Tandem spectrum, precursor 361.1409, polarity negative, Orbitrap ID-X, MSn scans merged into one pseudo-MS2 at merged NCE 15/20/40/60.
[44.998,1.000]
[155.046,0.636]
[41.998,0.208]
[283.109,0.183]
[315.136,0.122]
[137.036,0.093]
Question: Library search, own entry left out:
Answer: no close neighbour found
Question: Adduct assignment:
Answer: [M+HCOO]-
Question: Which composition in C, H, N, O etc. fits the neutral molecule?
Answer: C17H20N2O4
Question: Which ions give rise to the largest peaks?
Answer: 315.136 C17H19N2O4-, 283.109 C16H15N2O3-, 155.046 C6H7N2O3-, 137.036 C6H5N2O2-, 41.998 CNO-
Question: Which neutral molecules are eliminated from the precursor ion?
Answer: CH2O2 (formic acid from the adduct) to 315.136
Question: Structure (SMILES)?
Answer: COC1(CNC(=O)CN2C(=O)CCC2=O)Cc2ccccc2C1
